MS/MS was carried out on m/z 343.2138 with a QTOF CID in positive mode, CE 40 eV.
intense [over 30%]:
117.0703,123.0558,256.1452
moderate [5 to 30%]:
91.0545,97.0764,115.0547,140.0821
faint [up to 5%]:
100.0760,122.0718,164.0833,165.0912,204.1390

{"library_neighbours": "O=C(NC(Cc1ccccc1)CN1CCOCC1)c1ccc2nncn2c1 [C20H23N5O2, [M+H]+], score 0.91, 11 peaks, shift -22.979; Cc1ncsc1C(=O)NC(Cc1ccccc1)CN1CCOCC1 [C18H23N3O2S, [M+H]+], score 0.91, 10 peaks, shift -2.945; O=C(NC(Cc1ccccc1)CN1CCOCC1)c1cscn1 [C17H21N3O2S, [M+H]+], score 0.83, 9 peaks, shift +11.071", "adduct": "[M+H]+", "neutral_mass": "342.2056", "formula": "C19H26N4O2", "smiles": "Cc1cc(C(=O)NC(Cc2ccccc2)CN2CCOCC2)n(C)n1"}
